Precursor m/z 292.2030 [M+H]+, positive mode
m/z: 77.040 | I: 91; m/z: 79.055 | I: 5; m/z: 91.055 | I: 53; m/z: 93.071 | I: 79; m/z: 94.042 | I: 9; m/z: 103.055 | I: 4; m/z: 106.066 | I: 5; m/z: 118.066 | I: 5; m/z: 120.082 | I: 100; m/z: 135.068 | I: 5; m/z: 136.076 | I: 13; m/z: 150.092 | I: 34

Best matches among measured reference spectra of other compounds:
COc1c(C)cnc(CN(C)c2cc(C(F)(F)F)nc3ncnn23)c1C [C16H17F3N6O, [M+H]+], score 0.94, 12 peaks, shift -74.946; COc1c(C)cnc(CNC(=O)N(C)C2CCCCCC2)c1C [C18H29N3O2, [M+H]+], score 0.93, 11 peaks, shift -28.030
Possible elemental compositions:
C13H26FN3O3 (-0.3 ppm), C14H30NO3P (-2.1 ppm), C16H25N3O2 (+3.6 ppm), C11H26ClN7 (+6.5 ppm), C11H23F2N7 (-8.8 ppm); 9 CHNOPSFCl formulas within 10 ppm
What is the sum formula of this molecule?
C16H25N3O2
Major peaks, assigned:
150.092 C9H12NO+, 120.082 C8H10N+, 93.071 C7H9+, 91.055 C7H7+, 77.040 C6H5+
What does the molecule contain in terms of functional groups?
amide, methoxy, tertiary amine, pyridine
Best-matching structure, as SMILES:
COc1c(C)cnc(CN(CC(N)=O)C2CCCC2)c1C
Which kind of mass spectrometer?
Bruker timsTOF Pro 2
Energy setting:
60 eV
